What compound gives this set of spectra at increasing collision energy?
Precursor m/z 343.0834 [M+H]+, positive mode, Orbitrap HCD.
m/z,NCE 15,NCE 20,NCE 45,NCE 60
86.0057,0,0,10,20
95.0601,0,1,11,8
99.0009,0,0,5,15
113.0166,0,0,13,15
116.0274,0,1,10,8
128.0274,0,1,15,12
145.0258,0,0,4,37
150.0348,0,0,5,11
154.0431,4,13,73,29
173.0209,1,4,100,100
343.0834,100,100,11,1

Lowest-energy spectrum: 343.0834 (C14H14F3N4OS+) on top. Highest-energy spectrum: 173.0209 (C8H4F3O+) on top.
Q: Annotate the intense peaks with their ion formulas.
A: 173.0209 C8H4F3O+; 154.0431 C6H8N3S+; 150.0348 C8H5FNO+; 145.0258 C7H4F3+; 128.0274 C4H6N3S+; 116.0274 C3H6N3S+; 113.0166 C4H5N2S+; 99.0009 C3H3N2S+
Q: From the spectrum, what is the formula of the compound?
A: C14H13F3N4OS
Q: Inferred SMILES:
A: Cc1nnc(N2CC(NC(=O)c3ccccc3C(F)(F)F)C2)s1
